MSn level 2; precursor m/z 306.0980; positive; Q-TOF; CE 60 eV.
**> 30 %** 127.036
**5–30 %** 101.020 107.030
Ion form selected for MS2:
[M+H]+
Which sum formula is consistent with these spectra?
C13H17F2NO3S
Deduced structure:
CCC(NC(=O)CCS(C)(=O)=O)c1cc(F)ccc1F
